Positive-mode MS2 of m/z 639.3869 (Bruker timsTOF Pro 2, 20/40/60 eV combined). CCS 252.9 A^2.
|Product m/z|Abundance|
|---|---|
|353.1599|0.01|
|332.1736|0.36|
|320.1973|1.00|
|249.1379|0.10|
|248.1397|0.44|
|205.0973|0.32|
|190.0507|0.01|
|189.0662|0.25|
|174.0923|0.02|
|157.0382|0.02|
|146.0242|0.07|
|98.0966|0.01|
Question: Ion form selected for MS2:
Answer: [2M+H]+
Question: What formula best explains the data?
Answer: C17H25N3O3
Question: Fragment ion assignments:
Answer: 320.1973 C17H26N3O3+, 248.1397 C13H18N3O2+, 205.0973 C11H13N2O2+, 189.0662 C10H9N2O2+, 146.0242 C8H4NO2+
Question: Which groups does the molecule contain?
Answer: amide; urea; benzene ring; morpholine
Question: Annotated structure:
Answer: CC(C)NC(=O)Nc1cccc(C(=O)N2CCOCC2(C)C)c1
Question: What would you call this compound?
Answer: 1-[3-(3,3-dimethylmorpholine-4-carbonyl)phenyl]-3-(propan-2-yl)urea
